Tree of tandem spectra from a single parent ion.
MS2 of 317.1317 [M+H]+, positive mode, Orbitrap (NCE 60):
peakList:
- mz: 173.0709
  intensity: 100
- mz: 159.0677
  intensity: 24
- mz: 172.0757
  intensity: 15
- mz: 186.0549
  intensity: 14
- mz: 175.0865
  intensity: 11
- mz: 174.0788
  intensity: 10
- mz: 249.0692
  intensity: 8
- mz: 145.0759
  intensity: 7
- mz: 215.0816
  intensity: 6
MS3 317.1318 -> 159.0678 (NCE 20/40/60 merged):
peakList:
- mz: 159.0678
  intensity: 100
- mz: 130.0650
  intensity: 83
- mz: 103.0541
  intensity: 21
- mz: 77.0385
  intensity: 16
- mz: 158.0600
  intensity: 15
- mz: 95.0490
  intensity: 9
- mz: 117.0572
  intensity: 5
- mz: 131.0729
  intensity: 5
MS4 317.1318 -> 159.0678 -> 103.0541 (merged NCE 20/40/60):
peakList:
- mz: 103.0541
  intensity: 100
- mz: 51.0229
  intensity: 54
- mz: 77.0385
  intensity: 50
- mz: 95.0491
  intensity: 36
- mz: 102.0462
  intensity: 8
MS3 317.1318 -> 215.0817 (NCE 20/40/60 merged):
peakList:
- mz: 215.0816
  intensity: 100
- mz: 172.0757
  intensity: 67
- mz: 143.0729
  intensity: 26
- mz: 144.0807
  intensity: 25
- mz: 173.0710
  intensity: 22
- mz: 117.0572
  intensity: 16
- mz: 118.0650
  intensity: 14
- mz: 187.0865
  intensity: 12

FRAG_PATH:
C17H21N2O2S+ -(C7H12NOS)-> C10H9NO+
C17H21N2O2S+ -(C5H10S)-> C12H11N2O2+
{"formula": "C17H20N2O2S", "smiles": "O=C(CSC1CCCC1)NCc1ccnc(-c2ccco2)c1"}
